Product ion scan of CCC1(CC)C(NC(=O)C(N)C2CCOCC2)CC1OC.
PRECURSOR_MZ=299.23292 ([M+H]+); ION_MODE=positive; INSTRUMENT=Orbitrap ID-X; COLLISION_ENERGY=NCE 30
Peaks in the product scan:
114.09110	999	C6H12NO+
109.10092	730	C8H13+
158.15390	545	C9H20NO+
97.06452	408	C6H9O+
138.06614	332
141.12726	322	C9H17O+
71.04882	246	C4H7O+
126.12749	231	C8H16N+
67.05393	144	C5H7+
299.23404	138
99.08017	80	C6H11O+
156.07684	54
